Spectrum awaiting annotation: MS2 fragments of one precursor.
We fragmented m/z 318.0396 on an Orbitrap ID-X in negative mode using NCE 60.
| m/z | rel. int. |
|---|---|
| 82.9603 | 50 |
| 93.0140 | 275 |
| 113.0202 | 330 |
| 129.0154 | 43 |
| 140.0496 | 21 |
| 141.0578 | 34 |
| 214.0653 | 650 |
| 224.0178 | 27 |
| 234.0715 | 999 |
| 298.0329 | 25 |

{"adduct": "[M-H]-", "neutral_mass": "319.0479", "fragments": "141.0578 C10H7N-; 113.0202 C6H3F2-; 93.0140 C6H2F-", "formula": "C16H11F2NO2S", "smiles": "O=S(=O)(Nc1ccc2ccccc2c1)c1c(F)cccc1F"}
